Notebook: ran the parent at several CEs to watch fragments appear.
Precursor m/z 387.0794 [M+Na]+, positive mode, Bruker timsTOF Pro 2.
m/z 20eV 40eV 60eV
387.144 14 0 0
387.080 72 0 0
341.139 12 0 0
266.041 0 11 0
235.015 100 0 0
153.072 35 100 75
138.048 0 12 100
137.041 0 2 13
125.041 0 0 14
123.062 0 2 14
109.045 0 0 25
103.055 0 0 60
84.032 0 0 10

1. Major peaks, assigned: 153.072 C9H10FO+, 138.048 C8H7FO+, 137.041 C8H6FO+, 125.041 C7H6FO+, 109.045 C7H6F+
2. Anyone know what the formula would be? C17H17FN2O4S
3. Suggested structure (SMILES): COc1ccc(C(C)NS(=O)(=O)Cc2noc3ccccc23)cc1F
4. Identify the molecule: 1-(1,2-benzoxazol-3-yl)-N-[1-(3-fluoro-4-methoxyphenyl)ethyl]methanesulfonamide
